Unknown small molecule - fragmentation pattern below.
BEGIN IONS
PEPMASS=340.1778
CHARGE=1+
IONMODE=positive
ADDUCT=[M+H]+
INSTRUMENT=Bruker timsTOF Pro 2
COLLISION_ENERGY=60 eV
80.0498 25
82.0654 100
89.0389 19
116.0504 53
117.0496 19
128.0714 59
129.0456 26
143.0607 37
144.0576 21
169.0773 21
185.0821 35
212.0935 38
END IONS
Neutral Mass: 339.1695
Precursor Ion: C18H22N5O2+
Fragments: 212.0935 C11H10N5+, 185.0821 C10H9N4+, 128.0714 C6H10NO2+, 89.0389 C7H5+, 82.0654 C5H8N+, 80.0498 C5H6N+
Formula: C18H21N5O2
Rdbe: 11
Groups: ester; aniline nitrogen; benzene ring; piperidine
Name: ethyl 1-{3-methyl-[1,2,4]triazolo[3,4-a]phthalazin-6-yl}piperidine-4-carboxylate
Smiles: CCOC(=O)C1CCN(c2nn3c(C)nnc3c3ccccc23)CC1
